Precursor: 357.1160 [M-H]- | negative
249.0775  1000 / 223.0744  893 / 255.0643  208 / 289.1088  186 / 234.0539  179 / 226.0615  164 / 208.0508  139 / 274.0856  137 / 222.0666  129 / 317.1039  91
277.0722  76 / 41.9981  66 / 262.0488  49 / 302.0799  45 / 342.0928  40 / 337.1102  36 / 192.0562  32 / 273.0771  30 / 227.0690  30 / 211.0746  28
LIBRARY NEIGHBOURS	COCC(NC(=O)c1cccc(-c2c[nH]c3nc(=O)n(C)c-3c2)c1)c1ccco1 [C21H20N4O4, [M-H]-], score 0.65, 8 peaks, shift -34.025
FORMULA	C18H16F2N4O2
PRECURSOR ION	C18H15F2N4O2-
GROUPS	amide; benzene ring; pyridine; imidazole
SMILES	Cn1c(=O)[nH]c2ncc(-c3cccc(C(=O)NC4(C(F)F)CC4)c3)cc21
NAME	N-[1-(difluoromethyl)cyclopropyl]-3-{1-methyl-2-oxo-1H,2H,3H-imidazo[4,5-b]pyridin-6-yl}benzamide
INSTRUMENT	Orbitrap ID-X
COLLISION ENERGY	60% (normalized)
